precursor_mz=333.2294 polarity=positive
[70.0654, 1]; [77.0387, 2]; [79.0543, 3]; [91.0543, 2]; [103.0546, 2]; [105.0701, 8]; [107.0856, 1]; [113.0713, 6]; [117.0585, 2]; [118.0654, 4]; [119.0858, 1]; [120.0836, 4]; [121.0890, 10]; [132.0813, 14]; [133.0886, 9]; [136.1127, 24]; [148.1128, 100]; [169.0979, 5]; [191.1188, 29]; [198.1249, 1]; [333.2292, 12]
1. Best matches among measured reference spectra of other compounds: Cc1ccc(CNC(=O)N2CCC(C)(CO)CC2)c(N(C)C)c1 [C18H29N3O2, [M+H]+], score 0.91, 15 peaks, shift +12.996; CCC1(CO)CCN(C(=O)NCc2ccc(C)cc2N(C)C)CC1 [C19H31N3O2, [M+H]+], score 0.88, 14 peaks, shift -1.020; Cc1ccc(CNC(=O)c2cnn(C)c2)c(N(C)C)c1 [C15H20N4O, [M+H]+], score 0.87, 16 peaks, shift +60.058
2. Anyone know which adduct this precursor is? [M+H]+
3. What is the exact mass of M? 332.2212
4. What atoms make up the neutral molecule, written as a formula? C18H28N4O2
5. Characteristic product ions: 77.0387 = phenyl
6. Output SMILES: CCC(=O)N1CCC(NC(=O)NCc2ccc(C)cc2N(C)C)C1
7. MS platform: Bruker timsTOF Pro 2
8. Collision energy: 20/40/60 eV combined
9. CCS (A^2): 177.9
